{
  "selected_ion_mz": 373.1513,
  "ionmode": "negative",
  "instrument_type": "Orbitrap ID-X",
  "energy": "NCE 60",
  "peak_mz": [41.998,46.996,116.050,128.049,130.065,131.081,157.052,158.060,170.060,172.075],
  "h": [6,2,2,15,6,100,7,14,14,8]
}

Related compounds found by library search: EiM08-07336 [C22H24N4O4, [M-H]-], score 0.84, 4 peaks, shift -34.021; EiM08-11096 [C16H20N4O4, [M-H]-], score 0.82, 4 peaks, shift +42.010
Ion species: [M-H]-
Uncharged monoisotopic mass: 374.1590
Formula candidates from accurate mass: C16H24F2N4O2S (-0.6 ppm), C18H22N4O5 (-1.2 ppm), C19H26N4S2 (-3.5 ppm), C19H18N8O (-4.8 ppm); 44 CHNOPSFCl formulas within 5 ppm
Chemical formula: C18H22N4O5
Key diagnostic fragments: 41.998 = cyanate
Canonical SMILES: CC(=O)c1cn(CC(=O)NC(CCCNC(N)=O)C(=O)O)c2ccccc12
